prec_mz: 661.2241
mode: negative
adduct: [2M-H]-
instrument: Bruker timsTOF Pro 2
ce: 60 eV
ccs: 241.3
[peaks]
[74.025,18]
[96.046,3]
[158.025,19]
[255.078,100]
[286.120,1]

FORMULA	C16H17N3O5
SMILES	Cc1nc(C)c(C(=O)Nc2ccc(CC(=O)NCC(=O)O)cc2)o1
